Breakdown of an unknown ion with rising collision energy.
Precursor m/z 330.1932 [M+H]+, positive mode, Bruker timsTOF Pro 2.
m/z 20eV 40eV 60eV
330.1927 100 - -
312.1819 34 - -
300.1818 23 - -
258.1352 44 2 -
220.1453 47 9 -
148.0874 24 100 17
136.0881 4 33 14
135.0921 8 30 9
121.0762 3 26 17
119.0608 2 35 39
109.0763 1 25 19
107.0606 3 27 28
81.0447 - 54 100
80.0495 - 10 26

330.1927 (C17H24N5O2+) rules the low-energy spectrum, and 81.0447 (C4H5N2+) rules the high-energy one.
FRAGMENTS	312.1819 C17H22N5O+; 300.1818 C16H22N5O+; 258.1352 C13H16N5O+; 220.1453 C12H18N3O+; 148.0874 C8H10N3+; 136.0881 C7H10N3+; 135.0921 C8H11N2+; 121.0762 C7H9N2+
FORMULA	C17H23N5O2
NAME	(2S,3S)-N-[(3-cyclopropyl-1,2,4-oxadiazol-5-yl)methyl]-2-[1-(cyclopropylmethyl)-1H-pyrazol-5-yl]oxolan-3-amine
SMILES	c1cc(C2OCCC2NCc2nc(C3CC3)no2)n(CC2CC2)n1
